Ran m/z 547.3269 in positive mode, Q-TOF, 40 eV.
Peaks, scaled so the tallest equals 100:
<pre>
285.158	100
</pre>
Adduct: [2M+Na]+
Formula: C15H22N2O2
Fragments: 285.158 C15H22N2NaO2+
